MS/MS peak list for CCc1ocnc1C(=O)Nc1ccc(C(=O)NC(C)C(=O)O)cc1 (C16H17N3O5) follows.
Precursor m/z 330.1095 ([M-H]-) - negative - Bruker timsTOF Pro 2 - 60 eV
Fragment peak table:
m_z = np.array([92.0503,96.0452,145.0406,120.0440,161.0728,135.0573,144.0454,88.0396])
relInt = np.array([100,23,8,6,6,5,5,5])
annotation = ["C6H6N-","C5H6NO-","C8H5N2O-","","C9H9N2O-","C7H7N2O-","C9H6NO-","C3H6NO2-"]
Collision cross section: 194.9
